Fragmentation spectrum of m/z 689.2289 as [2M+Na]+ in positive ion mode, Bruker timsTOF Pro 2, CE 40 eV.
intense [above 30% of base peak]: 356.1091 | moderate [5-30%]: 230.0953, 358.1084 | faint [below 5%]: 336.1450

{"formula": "C18H20FNO2S", "fragments": "356.1091 C18H20FNNaO2S+, 230.0953 C12H14FNNaO+", "name": "N-[2-(benzenesulfinyl)ethyl]-2-(2-fluorophenyl)-2-methylpropanamide", "smiles": "c1(S(=O)CCNC(=O)C(C)(C)c2ccccc2F)ccccc1"}
